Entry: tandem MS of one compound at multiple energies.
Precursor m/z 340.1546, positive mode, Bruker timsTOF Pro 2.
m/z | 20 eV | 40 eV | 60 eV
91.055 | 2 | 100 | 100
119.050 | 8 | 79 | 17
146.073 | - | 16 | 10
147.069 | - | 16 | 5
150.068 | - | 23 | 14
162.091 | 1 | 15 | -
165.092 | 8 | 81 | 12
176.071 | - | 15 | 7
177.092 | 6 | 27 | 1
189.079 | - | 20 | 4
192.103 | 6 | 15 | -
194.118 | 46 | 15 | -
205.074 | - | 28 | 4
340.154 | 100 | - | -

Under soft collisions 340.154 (C20H22NO4+) leads; under hard collisions 91.055 (C7H7+) leads.
- Which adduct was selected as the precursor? [M+H]+
- Fragmentation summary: 205.074 C11H11NO3+; 194.118 C11H16NO2+; 192.103 C11H14NO2+; 189.079 C11H11NO2+; 177.092 C11H13O2+; 176.071 C10H10NO2+; 165.092 C10H13O2+; 162.091 C10H12NO+
- What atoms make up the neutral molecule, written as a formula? C20H21NO4
- Identify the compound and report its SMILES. COc1cc2c(cc1OC)CN(C(=O)C1Cc3ccccc3O1)CC2
- Which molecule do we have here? 2-(2,3-dihydro-1-benzofuran-2-carbonyl)-6,7-dimethoxy-1,2,3,4-tetrahydroisoquinoline
